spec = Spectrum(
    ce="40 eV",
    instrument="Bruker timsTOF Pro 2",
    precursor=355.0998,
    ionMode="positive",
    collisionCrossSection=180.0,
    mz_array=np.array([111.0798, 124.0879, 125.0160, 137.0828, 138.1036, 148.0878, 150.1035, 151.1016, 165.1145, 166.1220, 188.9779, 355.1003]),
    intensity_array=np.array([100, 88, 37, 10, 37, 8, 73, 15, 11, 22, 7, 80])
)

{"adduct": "[M+H]+", "neutral_mass": "354.0917", "fragments": "150.1035 C8H12N3+; 138.1036 C7H12N3+; 124.0879 C6H10N3+", "formula": "C15H19ClN4O2S", "smiles": "c1(S(=O)(=O)NC2CCc3nc(CC)nn3C2)cccc(Cl)c1C"}
